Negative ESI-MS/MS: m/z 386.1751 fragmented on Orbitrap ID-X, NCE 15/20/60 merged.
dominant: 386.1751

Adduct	[M+Cl]-
Candidate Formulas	C20H25N5O (-0.6 ppm), C20H33NS2 (+0.7 ppm), C19H29NO5 (+3.2 ppm); 11 CHNOPSFCl formulas within 5 ppm
Formula	C20H25N5O
